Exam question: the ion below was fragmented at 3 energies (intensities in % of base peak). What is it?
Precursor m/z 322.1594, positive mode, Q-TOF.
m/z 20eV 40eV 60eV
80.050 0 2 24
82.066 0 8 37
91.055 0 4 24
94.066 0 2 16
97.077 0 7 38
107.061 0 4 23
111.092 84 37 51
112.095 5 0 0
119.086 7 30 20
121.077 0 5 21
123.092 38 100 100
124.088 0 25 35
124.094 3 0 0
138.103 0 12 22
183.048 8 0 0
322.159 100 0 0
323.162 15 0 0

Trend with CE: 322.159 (C16H24N3O2S+) dominant early, 123.092 (C7H11N2+) dominant late.
1. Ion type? [M+H]+
2. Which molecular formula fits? C16H23N3O2S
3. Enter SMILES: Cc1cc(C)c(S(=O)(=O)NCc2c(C)nn(C)c2C)c(C)c1
